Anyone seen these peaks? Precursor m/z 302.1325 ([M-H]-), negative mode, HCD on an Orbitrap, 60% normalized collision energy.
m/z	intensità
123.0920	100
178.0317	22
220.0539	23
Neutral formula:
C16H21N3OS
Structure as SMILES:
C1CCCCC1Nc1nc2sc3c(c2c(=O)[nH]1)CCCC3
Compound:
2-(cyclohexylamino)-5,6,7,8-tetrahydro[1]benzothieno[2,3-d]pyrimidin-4(3H)-one
